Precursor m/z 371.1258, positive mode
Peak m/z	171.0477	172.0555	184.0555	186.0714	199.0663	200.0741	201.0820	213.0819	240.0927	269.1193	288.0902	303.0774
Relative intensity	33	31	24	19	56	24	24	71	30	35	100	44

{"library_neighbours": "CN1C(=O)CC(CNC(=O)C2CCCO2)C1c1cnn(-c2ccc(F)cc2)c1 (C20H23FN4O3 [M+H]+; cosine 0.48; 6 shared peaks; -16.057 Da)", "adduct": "[M+H]+", "candidate_formulas": "C17H15FN6O3 (-1.2 ppm), C10H20F5N4O3P (-2.1 ppm), C12H18N8O4S (+3.7 ppm), C14H16F2N6O4 (-4.3 ppm), C18H24FO3PS (+4.7 ppm); 64 CHNOPSFCl formulas within 5 ppm", "formula": "C17H15FN6O3", "fragments": "303.0774 C16H8FN6+, 213.0819 C13H10FN2+, 199.0663 C12H8FN2+", "class": "Pyridines and derivatives / Phenylpyridines", "smiles": "Cn1nnc(-c2ccc(-c3ccc(N4CC(CO)OC4=O)cc3F)cn2)n1", "name": "Tedizolid", "instrument": "Orbitrap ID-X", "collision_energy": "NCE 60%"}
